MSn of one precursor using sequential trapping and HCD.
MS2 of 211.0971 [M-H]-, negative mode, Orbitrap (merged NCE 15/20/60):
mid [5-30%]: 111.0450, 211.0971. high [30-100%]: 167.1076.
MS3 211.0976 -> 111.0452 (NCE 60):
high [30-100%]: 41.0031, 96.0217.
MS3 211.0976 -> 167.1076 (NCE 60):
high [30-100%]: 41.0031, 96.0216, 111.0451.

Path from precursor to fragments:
C11H15O4- -(C5H8O2)-> C6H7O2-
C11H15O4- -(CO2)-> C10H15O2-
Question: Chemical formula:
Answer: C11H16O4
Question: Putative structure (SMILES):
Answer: CC(=CC(=O)O)C=C(C)CC(C)C(=O)O
Question: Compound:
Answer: (2E,4E)-3,5,7-Trimethylocta-2,4-dienedioic acid
